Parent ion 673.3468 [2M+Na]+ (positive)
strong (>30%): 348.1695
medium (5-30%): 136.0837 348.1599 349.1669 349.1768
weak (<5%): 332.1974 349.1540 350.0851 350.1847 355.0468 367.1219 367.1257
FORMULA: C19H23N3O2
FRAGMENTS: 136.0837 C5H11N3Na+
RDBE: 10
GROUPS: amide, benzene ring, piperidine
SMILES: Cc1noc(C2CCN(C(=O)C3CCCc4ccccc43)CC2)n1
INSTRUMENT: Bruker timsTOF Pro 2
COLLISION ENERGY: 60 eV
CCS: 260.2
